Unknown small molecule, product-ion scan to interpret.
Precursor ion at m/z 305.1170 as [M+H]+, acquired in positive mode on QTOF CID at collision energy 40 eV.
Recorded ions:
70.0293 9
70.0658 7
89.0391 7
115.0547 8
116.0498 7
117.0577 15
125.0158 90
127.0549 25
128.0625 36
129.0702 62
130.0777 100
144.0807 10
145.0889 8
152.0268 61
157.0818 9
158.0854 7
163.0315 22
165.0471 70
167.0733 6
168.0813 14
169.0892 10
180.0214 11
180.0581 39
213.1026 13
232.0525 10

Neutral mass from [M+H]+: 305.1170 - 1.0073 = 304.1097 Da.
Taking C15H17ClN4O from the 53 candidates at 10 ppm (+2.1 ppm error, RDBE 9).
Working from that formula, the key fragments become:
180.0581 C10H11ClN+, loss of C5H7N3O
165.0471 C10H10Cl+, loss of C5H8N4O
152.0268 C8H7ClN+, loss of C7H11N3O
130.0777 C10H10+, loss of C5H8ClN4O
129.0702 C10H9+, loss of C5H9ClN4O
128.0625 C10H8+, loss of C5H10ClN4O
125.0158 C7H6Cl+, loss of C8H12N4O; chlorobenzyl
The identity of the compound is n1cc(C(=O)N2CCCC2c2ccccc2Cl)n(CC)n1, formula C15H17ClN4O.
Remember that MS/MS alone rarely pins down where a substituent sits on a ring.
